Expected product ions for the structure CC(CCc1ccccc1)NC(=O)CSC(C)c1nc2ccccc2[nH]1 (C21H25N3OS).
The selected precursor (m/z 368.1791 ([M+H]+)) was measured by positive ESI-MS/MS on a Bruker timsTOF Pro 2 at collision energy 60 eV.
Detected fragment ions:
abundant [> 30 %]: 145.077,177.049. less abundant [5–30 %]: 91.055,92.050,119.061,143.061. low abundance [≤ 5 %]: 65.039,116.050,179.045.
